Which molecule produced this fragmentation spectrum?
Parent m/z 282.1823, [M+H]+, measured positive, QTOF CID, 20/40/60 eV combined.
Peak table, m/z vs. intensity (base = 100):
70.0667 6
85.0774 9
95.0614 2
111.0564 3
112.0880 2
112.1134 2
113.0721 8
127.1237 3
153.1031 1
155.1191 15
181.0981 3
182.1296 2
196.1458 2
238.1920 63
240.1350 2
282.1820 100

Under [M+H]+, neutral M equals 282.1823 - 1.0073 = 281.1750 Da.
There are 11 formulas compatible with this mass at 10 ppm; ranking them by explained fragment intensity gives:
C14H23N3O3 +3.8 ppm, 100%
C8H24N7O2P +7.5 ppm, 95%
C11H24FN3O4 -0.2 ppm, 67%
C9H21F2N7O -9.0 ppm, 39%
C12H20FN7 -5.0 ppm, 36%
C14H23N3O3 was retained as the molecular formula: +3.8 ppm, RDBE 5, best fragment agreement.
Here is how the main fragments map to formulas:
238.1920 C13H24N3O+, loss of CO2
155.1191 C8H15N2O+, loss of C6H9NO2
113.0721 C5H9N2O+, loss of C9H15NO2
85.0774 C4H9N2+, loss of C10H15NO3
70.0667 C4H8N+, loss of C10H16N2O3
Substructures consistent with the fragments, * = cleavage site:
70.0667 *CN(*)C(C)C
Final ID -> CC(C)N1CCCC(n2nc(C(C)(C)C)oc2=O)C1=O | C14H23N3O3
